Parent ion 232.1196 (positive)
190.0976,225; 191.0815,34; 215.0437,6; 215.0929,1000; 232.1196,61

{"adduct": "[M+H]+", "neutral_mass": "231.1120", "formula": "C11H13N5O", "fragments": "215.0929 C11H11N4O+", "neutral_losses": "H3N (ammonia) to 215.0929", "class": "Diazanaphthalenes / Benzodiazines", "smiles": "O(C)c1ccc2c(C)nc(N=C(N)N)nc2c1", "name": "MPO-IN-28", "instrument": "Orbitrap ID-X", "collision_energy": "30% (normalized)"}
